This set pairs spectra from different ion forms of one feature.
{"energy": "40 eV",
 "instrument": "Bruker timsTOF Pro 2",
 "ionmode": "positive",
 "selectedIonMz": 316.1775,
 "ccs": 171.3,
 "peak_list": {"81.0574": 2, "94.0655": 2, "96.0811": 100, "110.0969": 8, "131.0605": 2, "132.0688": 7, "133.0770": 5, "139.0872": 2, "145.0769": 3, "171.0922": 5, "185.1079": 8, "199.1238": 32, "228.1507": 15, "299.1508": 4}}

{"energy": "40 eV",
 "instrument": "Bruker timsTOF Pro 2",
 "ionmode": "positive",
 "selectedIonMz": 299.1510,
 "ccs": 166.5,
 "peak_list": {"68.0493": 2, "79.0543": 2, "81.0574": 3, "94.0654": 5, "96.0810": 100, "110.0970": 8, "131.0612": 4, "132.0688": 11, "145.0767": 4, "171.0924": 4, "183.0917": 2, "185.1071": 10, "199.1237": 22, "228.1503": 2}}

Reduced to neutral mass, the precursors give 315.1702 from 316.1775 as [M+H]+, 315.1703 from 299.1510 as [M+H-NH3]+.
Molecular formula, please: C16H21N5O2. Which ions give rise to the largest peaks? from the [M+H-NH3]+ precursor, 199.1237 C13H15N2+; 185.1071 C12H13N2+; 132.0688 C8H8N2+; 110.0970 C7H12N+; 96.0810 C6H10N+. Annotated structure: NC(=O)NC(=O)CN1CCC(Cc2nc3ccccc3[nH]2)CC1.
